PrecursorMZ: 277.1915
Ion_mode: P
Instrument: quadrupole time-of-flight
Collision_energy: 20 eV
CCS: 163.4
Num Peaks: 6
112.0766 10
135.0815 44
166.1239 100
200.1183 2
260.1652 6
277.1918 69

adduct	[M+H]+
formula	C16H24N2O2
fragments	166.1239 C10H16NO+; 135.0815 C9H11O+; 112.0766 C6H10NO+
smiles	O=C(C1CCC(N)C1)N(C)CCc1ccccc1OC
